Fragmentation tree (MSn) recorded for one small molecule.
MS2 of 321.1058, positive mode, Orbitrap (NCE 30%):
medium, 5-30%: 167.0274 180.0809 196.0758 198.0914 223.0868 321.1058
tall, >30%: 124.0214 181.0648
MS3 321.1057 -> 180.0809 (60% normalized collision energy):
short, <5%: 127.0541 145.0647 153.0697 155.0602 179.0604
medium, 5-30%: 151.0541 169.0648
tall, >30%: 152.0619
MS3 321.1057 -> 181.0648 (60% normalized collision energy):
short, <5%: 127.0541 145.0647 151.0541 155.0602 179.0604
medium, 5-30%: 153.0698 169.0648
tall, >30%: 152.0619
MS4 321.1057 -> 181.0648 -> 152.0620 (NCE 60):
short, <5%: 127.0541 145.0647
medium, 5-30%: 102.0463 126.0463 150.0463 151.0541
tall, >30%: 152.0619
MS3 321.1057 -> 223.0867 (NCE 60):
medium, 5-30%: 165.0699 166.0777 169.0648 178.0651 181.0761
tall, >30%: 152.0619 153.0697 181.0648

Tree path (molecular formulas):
C19H17N2OS+ -(C6H7NOS)-> C13H10N+
C19H17N2OS+ -(C6H8N2S)-> C13H9O+ -(CHO)-> C12H8+
C19H17N2OS+ -(C5H6S)-> C14H11N2O+
Ionization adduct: [M+H]+
Composition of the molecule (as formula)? C19H16N2OS
Annotated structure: Cc1ccc(C=NNC(=O)c2ccc(-c3ccccc3)cc2)s1
